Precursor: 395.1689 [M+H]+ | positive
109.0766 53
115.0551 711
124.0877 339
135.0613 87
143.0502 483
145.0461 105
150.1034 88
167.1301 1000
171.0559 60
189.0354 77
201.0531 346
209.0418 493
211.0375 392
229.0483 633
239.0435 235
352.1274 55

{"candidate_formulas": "C19H21F3N4O2 (-0.1 ppm), C24H24ClFN2 (+1.1 ppm), C11H28FN4O8P (-3.2 ppm), C14H28F2O10 (-8.7 ppm); 122 CHNOPSFCl formulas within 10 ppm", "formula": "C19H21F3N4O2", "rdbe": "10", "smiles": "FC(F)(F)Oc1ccc(C2CC2C(=O)N2CCN(c3cnn(C)c3)CC2)cc1", "instrument": "Bruker timsTOF Pro 2", "collision_energy": "40 eV", "ccs": "201.1"}
